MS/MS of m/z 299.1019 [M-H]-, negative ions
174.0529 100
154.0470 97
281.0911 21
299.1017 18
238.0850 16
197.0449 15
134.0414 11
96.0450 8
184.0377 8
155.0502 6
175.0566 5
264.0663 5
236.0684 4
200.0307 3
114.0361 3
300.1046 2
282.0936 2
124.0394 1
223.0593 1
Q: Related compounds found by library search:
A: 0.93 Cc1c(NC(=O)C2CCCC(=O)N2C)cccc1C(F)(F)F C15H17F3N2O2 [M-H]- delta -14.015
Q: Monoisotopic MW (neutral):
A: 300.1086
Q: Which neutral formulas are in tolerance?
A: C9H21FN4O2S2 (+0.6 ppm), C14H15F3N2O2 (+2.0 ppm), C7H12F4N8O (+7.2 ppm), C11H16N4O6 (+7.3 ppm), C11H19F3N2O2S (-9.2 ppm); 42 CHNOPSFCl formulas within 10 ppm
Q: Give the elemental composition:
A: C14H15F3N2O2
Q: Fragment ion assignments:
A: 281.0911 C14H12F3N2O-; 238.0850 C13H11F3N-; 174.0529 C8H7F3N-; 154.0470 C8H6F2N-; 134.0414 C8H5FN-
Q: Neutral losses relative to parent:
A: H2O (water) to 281.0911
Q: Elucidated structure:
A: Cc1c(NC(=O)C2CCCC(=O)N2)cccc1C(F)(F)F
Q: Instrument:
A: Bruker timsTOF Pro 2
Q: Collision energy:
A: 40 eV
Q: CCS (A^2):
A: 164.9
